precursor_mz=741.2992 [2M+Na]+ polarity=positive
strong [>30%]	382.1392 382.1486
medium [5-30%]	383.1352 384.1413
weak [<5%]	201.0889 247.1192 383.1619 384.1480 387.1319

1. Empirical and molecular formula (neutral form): C20H25NO3S
2. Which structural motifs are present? amide, sulfone, benzene ring
3. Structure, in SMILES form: CC(NC(=O)C(C)S(=O)(=O)CCCc1ccccc1)c1ccccc1
4. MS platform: Bruker timsTOF Pro 2
5. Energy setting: 40 eV
6. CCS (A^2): 275.0
